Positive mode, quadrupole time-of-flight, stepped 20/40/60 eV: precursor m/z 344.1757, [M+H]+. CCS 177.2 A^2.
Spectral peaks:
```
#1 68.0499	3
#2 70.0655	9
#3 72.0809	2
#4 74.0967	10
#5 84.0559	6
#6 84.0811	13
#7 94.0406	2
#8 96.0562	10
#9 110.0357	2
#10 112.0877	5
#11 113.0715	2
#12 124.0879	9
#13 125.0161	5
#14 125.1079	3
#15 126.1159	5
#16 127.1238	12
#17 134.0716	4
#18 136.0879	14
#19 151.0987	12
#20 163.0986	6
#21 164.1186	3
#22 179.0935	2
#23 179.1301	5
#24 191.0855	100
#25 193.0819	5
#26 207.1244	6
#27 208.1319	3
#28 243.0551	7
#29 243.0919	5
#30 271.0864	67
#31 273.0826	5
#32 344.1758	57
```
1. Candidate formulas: C14H25N5O3S (+1.8 ppm), C19H22FN3O2 (-3.4 ppm), C12H22FN9S (-5.4 ppm); 44 CHNOPSFCl formulas within 10 ppm
2. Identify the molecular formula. C14H25N5O3S
3. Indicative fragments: 84.0811 = tetrahydropyridinium (piperidine type)
4. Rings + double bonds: 5
5. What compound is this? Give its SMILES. CCN(CC)S(=O)(=O)NC1CCCN(c2ccnn2CC)C1=O
